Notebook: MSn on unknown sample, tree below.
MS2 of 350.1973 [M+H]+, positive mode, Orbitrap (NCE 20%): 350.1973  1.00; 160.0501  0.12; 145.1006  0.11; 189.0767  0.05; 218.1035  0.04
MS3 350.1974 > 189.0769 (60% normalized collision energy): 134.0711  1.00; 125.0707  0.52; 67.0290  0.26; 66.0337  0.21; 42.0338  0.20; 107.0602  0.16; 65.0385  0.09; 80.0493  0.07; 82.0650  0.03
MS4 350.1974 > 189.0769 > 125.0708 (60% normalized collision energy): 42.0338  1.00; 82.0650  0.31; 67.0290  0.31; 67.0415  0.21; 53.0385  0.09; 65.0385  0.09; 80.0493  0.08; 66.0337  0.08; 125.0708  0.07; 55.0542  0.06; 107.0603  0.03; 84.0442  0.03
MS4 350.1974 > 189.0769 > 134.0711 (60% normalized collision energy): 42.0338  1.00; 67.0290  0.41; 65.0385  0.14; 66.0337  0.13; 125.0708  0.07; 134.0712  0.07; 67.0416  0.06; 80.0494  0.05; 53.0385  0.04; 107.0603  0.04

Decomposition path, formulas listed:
C20H24N5O+ -(C11H15N)-> C9H9N4O+ -(C2HNO)-> C7H8N3+
formula: C20H23N5O
smiles: c1(CC(=O)N2CCCC2c2ccccc2C)nc2nc(C)cc(C)n2n1
